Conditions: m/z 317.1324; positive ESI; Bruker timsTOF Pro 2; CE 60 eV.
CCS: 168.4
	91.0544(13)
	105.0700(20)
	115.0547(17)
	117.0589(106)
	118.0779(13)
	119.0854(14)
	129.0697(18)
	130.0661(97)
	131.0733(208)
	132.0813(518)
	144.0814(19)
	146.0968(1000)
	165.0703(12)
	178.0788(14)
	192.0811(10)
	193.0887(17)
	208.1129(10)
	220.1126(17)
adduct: [M+H]+
candidate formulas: C11H26Cl2N4S (-1.3 ppm), C14H21FN2O3S (-1.8 ppm), C17H20N2O2S (+1.8 ppm); 52 CHNOPSFCl formulas within 10 ppm
formula: C17H20N2O2S
fragments: 146.0968 C10H12N+; 132.0813 C9H10N+; 131.0733 C9H9N+
smiles: S(N)(=O)(=O)c1ccccc1CN1CCCc2ccc(C)cc21
name: 2-[(7-methyl-1,2,3,4-tetrahydroquinolin-1-yl)methyl]benzene-1-sulfonamide
